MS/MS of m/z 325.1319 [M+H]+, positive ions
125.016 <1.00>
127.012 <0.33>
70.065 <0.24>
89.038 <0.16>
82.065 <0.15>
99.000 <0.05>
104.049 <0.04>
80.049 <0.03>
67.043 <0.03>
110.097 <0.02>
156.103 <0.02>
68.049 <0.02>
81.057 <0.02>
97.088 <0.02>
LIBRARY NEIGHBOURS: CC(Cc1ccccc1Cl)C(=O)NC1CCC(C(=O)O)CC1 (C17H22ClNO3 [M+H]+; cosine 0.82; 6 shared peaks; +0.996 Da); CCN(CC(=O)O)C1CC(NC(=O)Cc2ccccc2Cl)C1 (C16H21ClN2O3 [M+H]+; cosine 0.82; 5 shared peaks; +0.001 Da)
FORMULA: C16H21ClN2O3
PRECURSOR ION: C16H22ClN2O3+
DIAGNOSTIC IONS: 125.016 = chlorobenzyl
SMILES: CCN(CC(=O)O)C1CC(NC(=O)Cc2cccc(Cl)c2)C1
INSTRUMENT: Bruker timsTOF Pro 2
COLLISION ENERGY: 60 eV
CCS: 178.7
